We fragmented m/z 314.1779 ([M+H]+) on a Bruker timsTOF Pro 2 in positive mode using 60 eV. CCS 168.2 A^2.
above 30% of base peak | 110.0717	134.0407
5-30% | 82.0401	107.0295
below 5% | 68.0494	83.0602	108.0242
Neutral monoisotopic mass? 313.1703. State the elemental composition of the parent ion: C17H21FN5+. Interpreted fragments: 134.0407 C8H5FN+, 110.0717 C5H8N3+, 107.0295 C7H4F+, 82.0401 C3H4N3+. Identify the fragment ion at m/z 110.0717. C5H8N3+. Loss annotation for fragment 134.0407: C9H16N4. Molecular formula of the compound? C17H20FN5. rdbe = 10. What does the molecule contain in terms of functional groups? secondary amine, nitrile, benzene ring, aryl fluoride. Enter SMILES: CC(C)C(NCc1cc(C#N)ccc1F)c1nnc2n1CCC2.
